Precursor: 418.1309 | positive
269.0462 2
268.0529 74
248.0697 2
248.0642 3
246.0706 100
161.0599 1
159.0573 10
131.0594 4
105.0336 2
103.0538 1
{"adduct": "[M+Na]+", "candidate_formulas": "C20H21N5O2S (+0.2 ppm), C18H15F2N9 (-0.4 ppm), C16H22F4N3O2P (+7.9 ppm); 129 CHNOPSFCl formulas within 10 ppm", "formula": "C20H21N5O2S", "fragments": "246.0706 C12H12N3OS+, 131.0594 C8H7N2+", "smiles": "n1nc(-c2ccccc2)n(CC)c1SCC(=O)NC(=O)NCc1ccccc1", "instrument": "Bruker timsTOF Pro 2", "collision_energy": "40 eV", "ccs": "189.3"}
